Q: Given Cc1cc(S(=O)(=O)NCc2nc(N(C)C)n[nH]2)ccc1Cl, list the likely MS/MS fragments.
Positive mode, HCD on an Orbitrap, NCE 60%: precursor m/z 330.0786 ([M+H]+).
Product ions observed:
44.049 : 6 <C2H6N+>
55.029 : 4
70.065 : 5
71.060 : 100
89.038 : 2 <C7H5+>
97.076 : 2
113.082 : 3 <C4H9N4+>
125.015 : 8 <C7H6Cl+>
125.082 : 38 <C5H9N4+>
143.092 : 8
